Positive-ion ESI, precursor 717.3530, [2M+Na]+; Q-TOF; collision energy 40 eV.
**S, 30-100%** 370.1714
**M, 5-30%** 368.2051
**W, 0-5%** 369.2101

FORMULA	C16H24F3N3O2
